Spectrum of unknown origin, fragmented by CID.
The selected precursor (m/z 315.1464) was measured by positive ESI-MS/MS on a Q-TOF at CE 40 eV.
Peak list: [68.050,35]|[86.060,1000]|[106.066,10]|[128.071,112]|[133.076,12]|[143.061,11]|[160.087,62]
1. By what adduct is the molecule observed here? [M+H]+
2. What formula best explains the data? C16H18N4O3
3. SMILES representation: C(=O)(Nc1cnn(-c2ccccc2)c1)C1CC(O)CN1C(C)=O
4. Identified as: (2R,4R)-1-acetyl-4-hydroxy-N-(1-phenyl-1H-pyrazol-4-yl)pyrrolidine-2-carboxamide
